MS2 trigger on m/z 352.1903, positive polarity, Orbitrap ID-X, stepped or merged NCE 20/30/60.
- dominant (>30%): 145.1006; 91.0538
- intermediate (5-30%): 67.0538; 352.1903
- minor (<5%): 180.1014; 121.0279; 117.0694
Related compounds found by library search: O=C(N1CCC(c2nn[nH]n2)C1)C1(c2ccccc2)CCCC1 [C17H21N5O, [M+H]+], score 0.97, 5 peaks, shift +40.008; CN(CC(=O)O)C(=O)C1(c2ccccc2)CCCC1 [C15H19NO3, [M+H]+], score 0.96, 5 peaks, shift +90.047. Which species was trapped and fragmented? [M+H]+. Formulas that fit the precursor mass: C22H25NO3 (-1.2 ppm), C17H26ClN5O (+1.2 ppm), C13H27FN5O3P (-1.5 ppm), C12H26ClF4N5 (+4.9 ppm); 21 CHNOPSFCl formulas within 5 ppm. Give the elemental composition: C22H25NO3. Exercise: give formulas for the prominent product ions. 180.1014 C10H14NO2+; 145.1006 C11H13+; 91.0538 C7H7+; 67.0538 C5H7+. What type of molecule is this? Phenylacetamides. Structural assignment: CC(NC(=O)C1(c2ccccc2)CCCC1)C1COc2ccccc2O1.
